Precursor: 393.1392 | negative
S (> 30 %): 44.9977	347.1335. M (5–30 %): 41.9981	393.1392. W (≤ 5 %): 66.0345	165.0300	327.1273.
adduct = [M+HCOO]-
formula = C14H19F3N4O3
neutral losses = CH2O2 (formic acid from the adduct) to 347.1335
rdbe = 6
smiles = CC1CN(C(=O)NCc2ccc(C(N)=O)o2)CCN1CC(F)(F)F
name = N-[(5-carbamoylfuran-2-yl)methyl]-3-methyl-4-(2,2,2-trifluoroethyl)piperazine-1-carboxamide
instrument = Orbitrap ID-X
collision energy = NCE 15/20/60 merged
